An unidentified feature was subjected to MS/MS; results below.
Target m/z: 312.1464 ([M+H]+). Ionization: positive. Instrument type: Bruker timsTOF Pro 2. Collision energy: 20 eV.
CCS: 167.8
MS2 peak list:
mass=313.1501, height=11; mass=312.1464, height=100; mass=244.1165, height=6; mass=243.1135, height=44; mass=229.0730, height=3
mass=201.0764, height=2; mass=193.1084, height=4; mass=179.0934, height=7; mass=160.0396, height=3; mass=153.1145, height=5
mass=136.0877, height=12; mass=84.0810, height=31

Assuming [M+H]+, subtracting the adduct gives 312.1464 - 1.0073 = 311.1391 Da for the neutral.
A 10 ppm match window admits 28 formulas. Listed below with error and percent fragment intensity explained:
C11H20F3N5S -0.1 ppm, 91%
C16H17N5O2 +2.9 ppm, 91%
C11H18ClN9 +5.6 ppm, 85%
Rather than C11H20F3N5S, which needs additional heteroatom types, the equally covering C16H17N5O2 is selected (+2.9 ppm, RDBE 11).
With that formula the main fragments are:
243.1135 C14H15N2O2+, loss of C2H3N3
179.0934 C8H11N4O+, loss of C8H7NO
153.1145 C7H13N4+, loss of C9H5NO2
136.0877 C7H10N3+, loss of C9H8N2O2
84.0810 C5H10N+, loss of C11H8N4O2; tetrahydropyridinium (piperidine type)
Which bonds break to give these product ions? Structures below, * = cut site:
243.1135 *C1CCCCN1C(=O)COc1ccccc1C#N
179.0934 *C(=O)N1CCCCC1c1nc[nH]n1
153.1145 *N1CCCCC1c1nc[nH]n1
136.0877 *CCCCC(*)c1nc[nH]n1
What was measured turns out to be c1(OCC(=O)N2CCCCC2c2nc[nH]n2)ccccc1C#N, i.e. C16H17N5O2.
